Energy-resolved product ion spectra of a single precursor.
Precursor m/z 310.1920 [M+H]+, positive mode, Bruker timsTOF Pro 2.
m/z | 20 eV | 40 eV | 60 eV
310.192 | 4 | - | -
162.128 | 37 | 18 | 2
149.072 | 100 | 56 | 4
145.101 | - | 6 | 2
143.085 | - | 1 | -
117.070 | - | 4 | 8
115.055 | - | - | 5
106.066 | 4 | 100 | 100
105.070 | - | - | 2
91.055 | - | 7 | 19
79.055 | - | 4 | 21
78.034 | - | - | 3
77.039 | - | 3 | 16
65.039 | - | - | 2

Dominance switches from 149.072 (C8H9N2O+) to 106.066 (C7H8N+) across the collision energy range.
FRAGMENTS	162.128 C11H16N+; 149.072 C8H9N2O+; 106.066 C7H8N+; 91.055 C7H7+; 79.055 C6H7+; 77.039 C6H5+
FORMULA	C19H23N3O
SMILES	Cc1cccnc1CNC(=O)N1CCC(Cc2ccccc2)C1
